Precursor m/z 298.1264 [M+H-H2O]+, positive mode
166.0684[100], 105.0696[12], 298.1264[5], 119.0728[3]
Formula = C18H21NO2S
Smiles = CSc1ccc(C(O)CNC(=O)Cc2cccc(C)c2)cc1
Instrument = Orbitrap ID-X
Collision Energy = NCE 20%
